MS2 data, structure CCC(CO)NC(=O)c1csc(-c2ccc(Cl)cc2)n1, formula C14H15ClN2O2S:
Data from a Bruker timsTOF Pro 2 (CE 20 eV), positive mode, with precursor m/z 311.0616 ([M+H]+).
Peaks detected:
72.081:6[C4H10N+] 220.994:30[C10H6ClN2S+] 221.978:100[C10H5ClNOS+] 239.004:22[C10H8ClN2OS+] 239.988:21 251.004:3[C11H8ClN2OS+] 293.052:91[C14H14ClN2OS+] 311.062:58[C14H16ClN2O2S+]
